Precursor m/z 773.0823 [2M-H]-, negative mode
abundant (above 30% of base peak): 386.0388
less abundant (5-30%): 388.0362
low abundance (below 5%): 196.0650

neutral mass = 387.0444
formula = C18H14ClN3O3S
groups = amide; aniline nitrogen; sulfonamide; benzene ring; pyridine; aryl chloride
smiles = O=C(Nc1cccnc1)c1cccc(S(=O)(=O)Nc2cccc(Cl)c2)c1
instrument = Bruker timsTOF Pro 2
collision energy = 20/40/60 eV combined
ccs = 267.3
